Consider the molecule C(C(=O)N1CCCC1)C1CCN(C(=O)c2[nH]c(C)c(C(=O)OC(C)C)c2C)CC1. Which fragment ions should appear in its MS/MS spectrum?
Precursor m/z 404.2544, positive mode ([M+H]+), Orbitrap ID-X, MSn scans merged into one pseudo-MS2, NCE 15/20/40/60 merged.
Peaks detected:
{"productMz": [55.0541,72.0806,82.0650,83.0490,98.0599,126.0912,166.0500,179.1542,180.1383,197.1646,223.1441,404.2551],
 "relInt": [12.5,25.4,42.4,5.4,12.1,62.7,3.3,2.4,14.7,100.0,6.5,7.7]}
